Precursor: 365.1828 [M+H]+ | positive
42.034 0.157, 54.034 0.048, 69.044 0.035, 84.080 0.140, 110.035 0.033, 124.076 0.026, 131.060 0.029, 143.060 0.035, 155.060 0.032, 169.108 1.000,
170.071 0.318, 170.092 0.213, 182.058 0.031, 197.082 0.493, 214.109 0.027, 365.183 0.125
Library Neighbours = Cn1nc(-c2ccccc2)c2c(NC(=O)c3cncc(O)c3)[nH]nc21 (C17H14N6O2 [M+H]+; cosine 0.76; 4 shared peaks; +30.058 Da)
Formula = C18H20N8O
Smiles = Cc1c(C(=O)Nc2[nH]nc3c2c(-c2ccccc2)nn3C)nnn1C(C)C
Instrument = Orbitrap ID-X
Collision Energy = NCE 15/20/60 merged
